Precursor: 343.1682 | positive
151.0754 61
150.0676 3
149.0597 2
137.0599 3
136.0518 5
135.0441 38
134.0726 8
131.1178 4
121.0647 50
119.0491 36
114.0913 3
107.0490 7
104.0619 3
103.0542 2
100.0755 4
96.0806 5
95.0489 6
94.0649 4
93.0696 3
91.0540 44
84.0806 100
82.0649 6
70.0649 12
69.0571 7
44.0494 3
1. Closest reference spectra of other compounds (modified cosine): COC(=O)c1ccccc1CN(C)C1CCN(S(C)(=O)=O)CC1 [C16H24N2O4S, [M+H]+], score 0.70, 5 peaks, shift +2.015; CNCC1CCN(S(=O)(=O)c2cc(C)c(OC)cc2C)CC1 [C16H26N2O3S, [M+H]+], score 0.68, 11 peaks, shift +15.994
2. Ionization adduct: [M+H]+
3. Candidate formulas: C15H28ClFO5 (0.0 ppm), C14H28F2N2OS2 (-0.6 ppm), C19H23ClN4 (-0.6 ppm), C16H26N2O4S (-1.2 ppm), C17H19FN6O (+1.4 ppm); 28 CHNOPSFCl formulas within 5 ppm
4. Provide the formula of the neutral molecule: C16H26N2O4S
5. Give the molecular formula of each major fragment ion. 91.0540 C7H7+; 84.0806 C5H10N+; 70.0649 C4H8N+
6. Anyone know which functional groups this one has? sulfone; alcohol; methoxy; secondary amine; tertiary amine; benzene ring; pyrrolidine
7. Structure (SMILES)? COc1cc(C(C)NCC2(O)CCN(C)C2)ccc1S(C)(=O)=O
8. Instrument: Orbitrap ID-X
9. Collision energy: 60% (normalized)
